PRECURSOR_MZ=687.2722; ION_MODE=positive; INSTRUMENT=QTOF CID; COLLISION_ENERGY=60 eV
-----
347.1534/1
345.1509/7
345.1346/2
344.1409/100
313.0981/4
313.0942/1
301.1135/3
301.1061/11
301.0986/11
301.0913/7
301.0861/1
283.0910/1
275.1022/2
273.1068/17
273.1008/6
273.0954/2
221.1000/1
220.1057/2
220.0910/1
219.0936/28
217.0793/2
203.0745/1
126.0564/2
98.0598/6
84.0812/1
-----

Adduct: [2M+H]+. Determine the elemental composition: C18H18FN3O3. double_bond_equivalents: 11. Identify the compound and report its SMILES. c1cc(CNC(=O)C2CC(=O)N(C)C2)cc(Oc2ccc(F)cc2)n1.
